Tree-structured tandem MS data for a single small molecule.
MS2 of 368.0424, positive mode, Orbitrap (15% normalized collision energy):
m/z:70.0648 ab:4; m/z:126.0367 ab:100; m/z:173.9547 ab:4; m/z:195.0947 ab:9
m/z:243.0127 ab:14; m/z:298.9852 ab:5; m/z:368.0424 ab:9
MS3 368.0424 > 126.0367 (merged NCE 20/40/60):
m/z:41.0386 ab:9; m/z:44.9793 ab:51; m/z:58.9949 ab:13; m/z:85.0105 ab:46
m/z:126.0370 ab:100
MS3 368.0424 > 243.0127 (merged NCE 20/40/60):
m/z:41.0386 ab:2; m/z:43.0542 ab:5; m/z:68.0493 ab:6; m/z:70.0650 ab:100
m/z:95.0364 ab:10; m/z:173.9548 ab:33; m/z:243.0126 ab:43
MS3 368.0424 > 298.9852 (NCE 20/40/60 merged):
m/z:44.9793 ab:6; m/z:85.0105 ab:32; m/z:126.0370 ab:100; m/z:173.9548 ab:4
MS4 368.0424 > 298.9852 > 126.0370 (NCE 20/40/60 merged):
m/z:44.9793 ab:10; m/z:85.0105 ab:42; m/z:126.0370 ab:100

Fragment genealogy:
C15H19BrN3OS+ -(C9H11BrN2O)-> C6H8NS+
C15H19BrN3OS+ -(C6H7NS)-> C9H12BrN2O+
{"adduct": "[M+H]+", "formula": "C15H18BrN3OS", "smiles": "Cc1nc(C)sc1CN1CCC(Oc2ccncc2Br)C1"}
